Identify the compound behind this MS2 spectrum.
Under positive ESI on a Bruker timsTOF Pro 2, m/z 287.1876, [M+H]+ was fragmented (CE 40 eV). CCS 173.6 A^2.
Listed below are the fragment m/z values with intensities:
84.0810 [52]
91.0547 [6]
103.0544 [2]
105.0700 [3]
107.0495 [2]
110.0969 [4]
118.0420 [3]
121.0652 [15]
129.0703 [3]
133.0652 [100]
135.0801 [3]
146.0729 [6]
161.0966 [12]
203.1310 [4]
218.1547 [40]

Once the [M+H]+ adduct is accounted for, M = 287.1876 - 1.0073 = 286.1803 Da.
Even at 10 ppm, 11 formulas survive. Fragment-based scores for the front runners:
C13H23FN4O2 -0.6 ppm, 54%
C8H24ClFN8 +2.4 ppm, 51%
C14H27N2O2P -2.4 ppm, 38%
C16H22N4O +3.4 ppm, 100%
Top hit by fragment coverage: C16H22N4O [+3.4 ppm, RDBE 8]
The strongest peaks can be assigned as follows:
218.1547 C14H20NO+, loss of C2H3N3
161.0966 C11H13O+, loss of C5H10N4
133.0652 C9H9O+, loss of C7H14N4
121.0652 C8H9O+, loss of C8H14N4
84.0810 C5H10N+, loss of C11H13N3O; tetrahydropyridinium (piperidine type)
Substructures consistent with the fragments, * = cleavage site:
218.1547 *CCN1CCC(c2ccc(OC)cc2)CC1
121.0652 *C(*)c1ccc(OC)cc1
84.0810 *C1CCN(*)CC1
Name: 4-(4-methoxyphenyl)-1-[2-(1H-1,2,4-triazol-1-yl)ethyl]piperidine; Formula: C16H22N4O; SMILES: COc1ccc(C2CCN(CCn3cncn3)CC2)cc1
